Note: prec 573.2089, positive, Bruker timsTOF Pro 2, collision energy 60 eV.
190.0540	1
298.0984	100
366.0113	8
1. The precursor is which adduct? [2M+Na]+
2. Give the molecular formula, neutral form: C14H17N3OS
3. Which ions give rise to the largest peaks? 298.0984 C14H17N3NaOS+
4. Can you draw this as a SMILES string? Cc1cccc2nc(C(=O)N3CCCSCC3)cn12
